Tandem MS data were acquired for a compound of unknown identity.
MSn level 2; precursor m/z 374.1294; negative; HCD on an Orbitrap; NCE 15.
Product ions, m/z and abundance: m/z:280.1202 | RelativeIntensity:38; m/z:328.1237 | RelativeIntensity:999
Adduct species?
[M+HCOO]-
Write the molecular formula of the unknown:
C16H19N5OS
Compound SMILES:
c1ccc2nnc(CNC(=O)C(CCSC)n3cccc3)n2c1
